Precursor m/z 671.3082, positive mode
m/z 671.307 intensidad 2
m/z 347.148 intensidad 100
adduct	[2M+Na]+
formula	C18H20N4O2
fragments	347.148 C18H20N4NaO2+
instrument	Bruker timsTOF Pro 2
collision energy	20 eV
ccs	247.6
